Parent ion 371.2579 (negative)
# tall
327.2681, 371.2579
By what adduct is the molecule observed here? [M-H]-
From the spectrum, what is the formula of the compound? C24H36O3
What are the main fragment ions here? 327.2681 C23H35O-
Molecule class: Benzenoids / Benzene and substituted derivatives
NP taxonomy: Polyketides > Aromatic polyketides
Chemical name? Ginkgolic acid 17:2
Proposed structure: CCCCCC=CCC=CCCCCCCCc1cccc(O)c1C(=O)O
Producer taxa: Spondias mombin
MS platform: Orbitrap ID-X
CE: NCE 20/45/60 merged
